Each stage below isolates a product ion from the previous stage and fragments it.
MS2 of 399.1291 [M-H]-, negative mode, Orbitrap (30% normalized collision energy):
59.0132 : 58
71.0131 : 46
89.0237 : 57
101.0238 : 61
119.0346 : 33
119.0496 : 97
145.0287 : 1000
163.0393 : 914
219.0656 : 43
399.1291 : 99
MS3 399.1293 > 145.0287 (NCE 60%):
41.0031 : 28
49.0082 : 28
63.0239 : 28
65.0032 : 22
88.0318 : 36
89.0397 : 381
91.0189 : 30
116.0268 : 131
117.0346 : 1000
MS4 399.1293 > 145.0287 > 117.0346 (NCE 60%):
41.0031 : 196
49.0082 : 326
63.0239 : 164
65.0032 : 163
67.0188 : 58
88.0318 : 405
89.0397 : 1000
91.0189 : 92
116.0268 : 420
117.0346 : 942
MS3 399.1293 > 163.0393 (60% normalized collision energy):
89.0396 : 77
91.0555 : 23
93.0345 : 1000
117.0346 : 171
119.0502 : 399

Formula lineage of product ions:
C18H23O10- -(C9H18O8)-> C9H5O2- -(CO)-> C8H5O-
C18H23O10- -(C9H16O7)-> C9H7O3-
Provide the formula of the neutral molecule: C18H24O10
Which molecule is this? Regaloside H
Suggested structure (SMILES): O=C(C=Cc1ccc(O)cc1)OC(CO)COC1OC(CO)C(O)C(O)C1O
